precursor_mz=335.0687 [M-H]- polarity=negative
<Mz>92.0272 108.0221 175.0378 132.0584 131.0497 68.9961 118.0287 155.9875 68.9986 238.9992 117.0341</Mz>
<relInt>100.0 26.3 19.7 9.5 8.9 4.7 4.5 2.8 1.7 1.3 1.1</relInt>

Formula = C13H15F3N2O3S
Precursor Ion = C13H14F3N2O3S-
Smiles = O=S(=O)(NC1C2CNCC21)c1ccc(OCC(F)(F)F)cc1
Instrument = Bruker timsTOF Pro 2
Collision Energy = 60 eV
Ccs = 176.0
